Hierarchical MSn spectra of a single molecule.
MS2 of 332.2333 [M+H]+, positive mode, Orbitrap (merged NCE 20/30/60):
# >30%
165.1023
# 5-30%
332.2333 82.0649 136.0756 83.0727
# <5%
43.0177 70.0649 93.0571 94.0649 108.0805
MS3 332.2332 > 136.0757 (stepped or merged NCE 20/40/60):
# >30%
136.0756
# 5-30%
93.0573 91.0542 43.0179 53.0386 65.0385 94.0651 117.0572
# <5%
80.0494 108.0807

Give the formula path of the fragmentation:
C19H30N3O2+ -(C11H20N2O)-> C8H10NO+
Identify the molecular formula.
C19H29N3O2
What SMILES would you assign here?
Cc1cc(C2CCCN2CC(=O)N2CCCC3CCCCC32)no1
